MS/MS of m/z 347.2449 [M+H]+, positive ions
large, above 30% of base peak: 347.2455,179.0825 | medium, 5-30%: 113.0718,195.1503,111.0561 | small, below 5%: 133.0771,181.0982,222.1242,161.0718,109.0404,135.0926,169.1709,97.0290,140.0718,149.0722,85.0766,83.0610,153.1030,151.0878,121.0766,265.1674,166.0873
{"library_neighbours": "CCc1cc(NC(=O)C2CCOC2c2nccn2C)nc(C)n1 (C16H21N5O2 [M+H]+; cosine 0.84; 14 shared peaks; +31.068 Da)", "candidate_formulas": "C19H30N4O2 (+2.2 ppm), C18H35ClN2O2 (-3.1 ppm), C19H38OS2 (+3.5 ppm), C24H30N2 (-9.5 ppm); 18 CHNOPSFCl formulas within 10 ppm", "formula": "C19H30N4O2", "smiles": "Cn1ccnc1C1OCCC1C(=O)N1CCN(C2CCCCC2)CC1", "name": "1-cyclohexyl-4-[(2R,3R)-2-(1-methyl-1H-imidazol-2-yl)oxolane-3-carbonyl]piperazine", "instrument": "Bruker timsTOF Pro 2", "collision_energy": "stepped 20/40/60 eV", "ccs": "187.9"}
